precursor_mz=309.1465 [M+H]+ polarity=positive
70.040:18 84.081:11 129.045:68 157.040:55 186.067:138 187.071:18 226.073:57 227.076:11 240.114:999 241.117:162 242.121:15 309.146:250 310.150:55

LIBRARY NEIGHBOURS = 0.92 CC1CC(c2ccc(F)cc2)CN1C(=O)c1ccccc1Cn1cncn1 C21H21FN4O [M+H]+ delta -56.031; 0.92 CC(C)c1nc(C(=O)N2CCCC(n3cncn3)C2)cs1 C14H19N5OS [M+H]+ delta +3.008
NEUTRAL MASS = 308.1386
FORMULA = C16H16N6O
FRAGMENTS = 240.114 C14H14N3O+; 186.067 C10H8N3O+; 129.045 C8H5N2+
RDBE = 12
SMILES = O=C(c1cnc2ccccc2n1)N1CCC(n2cncn2)CC1
NAME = 2-[4-(1H-1,2,4-triazol-1-yl)piperidine-1-carbonyl]quinoxaline
INSTRUMENT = Bruker timsTOF Pro 2
COLLISION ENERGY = 20 eV
CCS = 170.6
